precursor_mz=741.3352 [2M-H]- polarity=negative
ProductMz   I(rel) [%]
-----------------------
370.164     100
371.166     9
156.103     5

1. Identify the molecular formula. C19H24F3NO3
2. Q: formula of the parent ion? C38H47F6N2O6-
3. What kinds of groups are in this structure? carboxylic acid; amide; benzene ring; piperidine; trifluoromethyl
4. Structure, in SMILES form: CC(CC(=O)N1CCCC(CCC(=O)O)C1)c1ccccc1C(F)(F)F
5. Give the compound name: 3-(1-{3-[2-(trifluoromethyl)phenyl]butanoyl}piperidin-3-yl)propanoic acid
6. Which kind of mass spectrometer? Bruker timsTOF Pro 2
7. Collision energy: 40 eV
8. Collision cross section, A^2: 259.8
